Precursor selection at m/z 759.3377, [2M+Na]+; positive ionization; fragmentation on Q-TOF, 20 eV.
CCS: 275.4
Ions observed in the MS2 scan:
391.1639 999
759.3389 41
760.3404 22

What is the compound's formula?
C21H24N2O4
Annotate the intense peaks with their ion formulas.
391.1639 C21H24N2NaO4+
